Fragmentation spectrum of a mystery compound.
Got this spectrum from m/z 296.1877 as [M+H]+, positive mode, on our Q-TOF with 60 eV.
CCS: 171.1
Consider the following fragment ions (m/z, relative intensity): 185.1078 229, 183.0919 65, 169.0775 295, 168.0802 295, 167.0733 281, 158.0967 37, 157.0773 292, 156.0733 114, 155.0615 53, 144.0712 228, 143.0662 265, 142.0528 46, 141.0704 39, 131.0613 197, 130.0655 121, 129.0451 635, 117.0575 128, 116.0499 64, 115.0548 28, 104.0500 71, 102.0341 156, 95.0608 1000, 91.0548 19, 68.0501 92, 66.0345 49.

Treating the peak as [M+H]+ leaves a neutral of 296.1877 - 1.0073 = 295.1804 Da.
Candidates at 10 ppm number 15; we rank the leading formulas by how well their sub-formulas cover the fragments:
C17H21N5 +2.5 ppm, 81%
C14H22FN5O -1.4 ppm, 67%
C14H25N5S -9.0 ppm, 46%
C16H26ClN3 -3.7 ppm, 39%
C9H25N7O2S +4.7 ppm, 26%
The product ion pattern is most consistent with C17H21N5 (mass error +2.5 ppm, RDBE 10).
With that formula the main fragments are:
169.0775 C11H9N2+, loss of C6H13N3
168.0802 C12H10N+, loss of C5H12N4
157.0773 C10H9N2+, loss of C7H13N3
129.0451 C8H5N2+, loss of C9H17N3
95.0608 C5H7N2+, loss of C12H15N3
Fragments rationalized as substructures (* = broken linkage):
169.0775 *CCCN(C*)c1ccccc1C#N
95.0608 *Cc1c[nH]nc1C
This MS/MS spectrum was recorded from Cc1n[nH]cc1CNC1CCCN(c2ccccc2C#N)C1, which has the formula C17H21N5.
